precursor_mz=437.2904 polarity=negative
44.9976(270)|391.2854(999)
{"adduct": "[M+HCOO]-", "formula": "C24H40O4", "np_class": "Terpenoids; Steroids", "smiles": "CC(CCC(=O)O)C1CCC2C3C(O)CC4CC(O)CCC4(C)C3CCC12C", "instrument": "Orbitrap ID-X", "collision_energy": "NCE 60%"}
